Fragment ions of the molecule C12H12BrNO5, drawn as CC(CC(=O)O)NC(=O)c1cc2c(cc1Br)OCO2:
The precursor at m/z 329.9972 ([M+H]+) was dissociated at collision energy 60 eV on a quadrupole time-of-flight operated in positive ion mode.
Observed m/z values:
90.011 3.9% "C6H2O+", 116.934 10.5%, 120.021 4.0% "C7H4O2+", 140.934 11.9% "C5H2Br+", 142.949 100.0% "C5H4Br+", 168.929 13.3% "C6H2BrO+", 198.939 68.1% "C7H4BrO2+", 226.934 38.1% "C8H4BrO3+"
